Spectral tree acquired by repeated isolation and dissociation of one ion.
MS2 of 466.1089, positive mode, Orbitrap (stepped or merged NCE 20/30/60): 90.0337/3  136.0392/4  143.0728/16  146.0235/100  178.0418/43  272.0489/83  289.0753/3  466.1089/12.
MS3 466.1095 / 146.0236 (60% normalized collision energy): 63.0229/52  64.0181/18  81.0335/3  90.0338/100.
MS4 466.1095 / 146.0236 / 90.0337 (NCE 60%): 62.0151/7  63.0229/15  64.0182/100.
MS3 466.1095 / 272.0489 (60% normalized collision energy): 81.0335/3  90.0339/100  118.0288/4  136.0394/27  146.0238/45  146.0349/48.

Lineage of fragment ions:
C23H21ClN5O2S+, minus C15H17ClN4S gives C8H4NO2+, minus C2O2 gives C6H4N+
C23H21ClN5O2S+, minus C10H11ClN2 gives C13H10N3O2S+
ADDUCT: [M+H]+
FORMULA: C23H20ClN5O2S
NAME: N-(3-{[2-(5-CHLORO-1H-INDOL-3-YL)ETHYL]CARBAMOYL}PHENYL)-5-CYCLOPROPYL-1,3,4-THIADIAZOLE-2-CARBOXAMIDE
SMILES: O=C(NCCc1c[nH]c2ccc(Cl)cc12)c1cccc(NC(=O)c2nnc(C3CC3)s2)c1
